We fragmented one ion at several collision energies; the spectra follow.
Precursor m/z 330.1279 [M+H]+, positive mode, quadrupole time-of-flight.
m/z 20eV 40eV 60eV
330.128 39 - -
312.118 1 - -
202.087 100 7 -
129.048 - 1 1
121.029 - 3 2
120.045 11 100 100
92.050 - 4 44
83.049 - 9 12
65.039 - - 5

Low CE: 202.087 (C12H12NO2+) most intense. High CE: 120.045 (C7H6NO+) most intense.
{"fragments": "202.087 C12H12NO2+; 120.045 C7H6NO+; 92.050 C6H6N+; 83.049 C5H7O+", "formula": "C17H19N3O2S", "smiles": "Cc1nc(NC(=O)c2ccc(NC(=O)C3CC3C)cc2)sc1C", "name": "N-(4,5-dimethyl-1,3-thiazol-2-yl)-4-(2-methylcyclopropaneamido)benzamide"}
